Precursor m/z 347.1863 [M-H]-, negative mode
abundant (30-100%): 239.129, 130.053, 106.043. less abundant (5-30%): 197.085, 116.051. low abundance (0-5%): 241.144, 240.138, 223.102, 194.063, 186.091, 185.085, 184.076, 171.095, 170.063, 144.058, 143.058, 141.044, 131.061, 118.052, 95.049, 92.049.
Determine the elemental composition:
C21H24N4O
Enter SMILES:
C1CCCCn2c1nnc2Cc1ccc(NCc2cccc(O)c2)cc1
Molecule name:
3-({[4-({5H,6H,7H,8H,9H-[1,2,4]triazolo[4,3-a]azepin-3-yl}methyl)phenyl]amino}methyl)phenol
Which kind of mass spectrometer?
Bruker timsTOF Pro 2
CE:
60 eV
Collision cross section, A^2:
182.6
